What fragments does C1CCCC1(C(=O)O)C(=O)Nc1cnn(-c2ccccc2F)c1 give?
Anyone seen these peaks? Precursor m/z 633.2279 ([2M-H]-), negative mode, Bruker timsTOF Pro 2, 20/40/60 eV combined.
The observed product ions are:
149.0524 [12%] 176.0634 [29%] [C9H7FN3-] 225.1039 [5%] 245.1096 [56%] 272.1206 [86%] [C15H15FN3O-] 316.1104 [100%] [C16H15FN3O3-]
